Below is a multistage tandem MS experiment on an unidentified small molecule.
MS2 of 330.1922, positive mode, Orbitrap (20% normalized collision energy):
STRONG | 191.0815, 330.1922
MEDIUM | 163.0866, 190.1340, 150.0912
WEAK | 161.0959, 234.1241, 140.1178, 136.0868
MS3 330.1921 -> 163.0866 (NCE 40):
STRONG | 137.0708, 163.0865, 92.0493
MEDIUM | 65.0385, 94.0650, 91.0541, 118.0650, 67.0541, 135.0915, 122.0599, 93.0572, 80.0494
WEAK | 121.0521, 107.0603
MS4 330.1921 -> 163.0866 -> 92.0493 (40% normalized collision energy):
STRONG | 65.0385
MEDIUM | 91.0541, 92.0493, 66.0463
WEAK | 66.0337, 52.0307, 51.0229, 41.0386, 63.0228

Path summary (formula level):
C17H24N5O2+ -(C8H13N3O)-> C9H11N2O+ -(C3H5NO)-> C6H6N+
{"adduct": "[M+H]+", "formula": "C17H23N5O2", "smiles": "Cc1cc(C)n(CCNC(=O)C(C)n2nc3c(cc2=O)CCC3)n1"}
